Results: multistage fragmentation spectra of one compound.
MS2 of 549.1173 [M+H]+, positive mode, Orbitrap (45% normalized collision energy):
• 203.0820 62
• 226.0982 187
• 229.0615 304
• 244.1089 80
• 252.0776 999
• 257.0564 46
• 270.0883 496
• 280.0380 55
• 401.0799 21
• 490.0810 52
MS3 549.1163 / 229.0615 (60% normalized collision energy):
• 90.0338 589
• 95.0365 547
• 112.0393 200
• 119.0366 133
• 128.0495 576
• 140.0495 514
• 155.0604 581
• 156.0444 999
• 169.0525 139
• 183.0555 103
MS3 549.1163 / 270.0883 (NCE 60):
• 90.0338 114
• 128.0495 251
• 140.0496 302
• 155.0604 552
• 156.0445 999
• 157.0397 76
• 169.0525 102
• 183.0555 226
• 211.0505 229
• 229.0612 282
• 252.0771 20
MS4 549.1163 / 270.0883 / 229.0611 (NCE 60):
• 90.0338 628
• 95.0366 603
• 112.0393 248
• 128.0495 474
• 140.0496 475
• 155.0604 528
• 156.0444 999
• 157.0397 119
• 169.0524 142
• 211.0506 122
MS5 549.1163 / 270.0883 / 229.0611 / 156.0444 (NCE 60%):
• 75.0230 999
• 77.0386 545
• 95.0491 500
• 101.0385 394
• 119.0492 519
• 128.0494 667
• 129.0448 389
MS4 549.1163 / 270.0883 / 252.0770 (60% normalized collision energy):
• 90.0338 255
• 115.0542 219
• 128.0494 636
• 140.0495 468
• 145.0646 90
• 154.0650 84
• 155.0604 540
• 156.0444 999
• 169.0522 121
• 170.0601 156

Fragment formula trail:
C23H17F8N4O3+, minus C9H5F8N gives C14H12N3O3+, minus C2H3N gives C12H9N2O3+
C23H17F8N4O3+, minus C9H5F8N gives C14H12N3O3+, minus H2O gives C14H10N3O2+
FORMULA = C23H16F8N4O3
SMILES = CNC(=O)c1cc(Oc2ccc(NC(=O)Nc3cc(C(F)(C(F)(F)F)C(F)(F)F)ccc3F)cc2)ccn1
NAME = APS6-45
